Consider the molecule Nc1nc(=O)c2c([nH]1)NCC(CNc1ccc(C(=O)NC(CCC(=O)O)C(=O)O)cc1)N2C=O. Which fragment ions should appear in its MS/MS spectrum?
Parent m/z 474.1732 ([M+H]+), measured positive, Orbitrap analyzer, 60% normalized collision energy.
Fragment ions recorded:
166.0725:999 120.0443:750 208.0833:609 180.0882:343 134.0600:149 165.0646:130 167.0440:112 299.1263:107 152.0567:99 163.0615:76 271.1312:60 106.0650:47
